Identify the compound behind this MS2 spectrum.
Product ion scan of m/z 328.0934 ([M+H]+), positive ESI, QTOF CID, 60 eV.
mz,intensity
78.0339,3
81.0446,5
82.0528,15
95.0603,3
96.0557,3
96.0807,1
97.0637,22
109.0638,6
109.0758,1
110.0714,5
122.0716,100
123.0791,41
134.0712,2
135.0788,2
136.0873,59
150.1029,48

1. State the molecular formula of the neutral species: C14H15F2N3O2S
2. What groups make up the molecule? sulfone, benzene ring, aryl fluoride
3. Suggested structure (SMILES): O=S(=O)(Cc1nnc2n1CCCCC2)c1cc(F)ccc1F
